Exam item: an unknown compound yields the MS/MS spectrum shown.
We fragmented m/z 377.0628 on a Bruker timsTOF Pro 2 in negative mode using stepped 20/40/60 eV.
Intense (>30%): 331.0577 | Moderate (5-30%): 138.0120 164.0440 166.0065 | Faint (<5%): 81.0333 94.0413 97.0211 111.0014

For [M+HCOO]- the neutral molecule weighs 377.0628 - 44.9982 = 332.0646.
Elemental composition C13H12ClF3N4O (-1.7 ppm, RDBE 8), picked from 101 formulas within 10 ppm.
Fragment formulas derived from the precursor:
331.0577 C13H11ClF3N4O-, loss of formic acid from the adduct (CH2O2)
166.0065 C8H5ClNO-, loss of C6H8F3N3O2
164.0440 C5H5F3N3-, loss of C9H8ClNO3
Fragment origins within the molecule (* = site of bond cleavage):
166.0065 *C(=O)NCc1ccc(Cl)cc1
164.0440 *Nc1cnn(CC(F)(F)F)c1
All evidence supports C13H12ClF3N4O with the connectivity O=C(NCc1ccc(Cl)cc1)Nc1cnn(CC(F)(F)F)c1.
